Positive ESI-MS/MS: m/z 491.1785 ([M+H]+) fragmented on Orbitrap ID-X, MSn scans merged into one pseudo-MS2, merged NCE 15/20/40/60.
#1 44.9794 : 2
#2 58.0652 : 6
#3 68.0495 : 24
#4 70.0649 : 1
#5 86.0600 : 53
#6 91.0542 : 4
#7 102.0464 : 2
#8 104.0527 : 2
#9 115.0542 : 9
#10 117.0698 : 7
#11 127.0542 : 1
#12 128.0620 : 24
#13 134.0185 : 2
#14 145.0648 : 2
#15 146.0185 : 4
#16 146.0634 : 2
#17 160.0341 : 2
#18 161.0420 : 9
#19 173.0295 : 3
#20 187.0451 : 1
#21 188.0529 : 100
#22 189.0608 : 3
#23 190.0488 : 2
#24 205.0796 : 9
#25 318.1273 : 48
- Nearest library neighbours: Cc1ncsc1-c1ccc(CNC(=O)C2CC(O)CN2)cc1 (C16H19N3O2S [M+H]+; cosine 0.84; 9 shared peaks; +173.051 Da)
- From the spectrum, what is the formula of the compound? C23H30N4O4S2
- Can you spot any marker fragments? 91.0542 = benzyl/tropylium
- Which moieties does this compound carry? amide; alcohol; thiol; benzene ring; pyrrolidine; thiazole
- Proposed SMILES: CC(=O)NC(C(=O)N1CC(O)CC1C(=O)NCc1ccc(-c2scnc2C)cc1)C(C)(C)S
